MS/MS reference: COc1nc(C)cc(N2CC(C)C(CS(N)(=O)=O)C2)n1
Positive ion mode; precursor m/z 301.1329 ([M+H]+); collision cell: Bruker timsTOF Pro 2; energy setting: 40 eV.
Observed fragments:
30-100% at m/z 206.1292; 220.1447; 301.1334; 152.0841; 192.1133; 153.0896; 164.0830; 178.0980.
5-30% at m/z 124.0635; 138.0665; 179.1044; 166.0975.
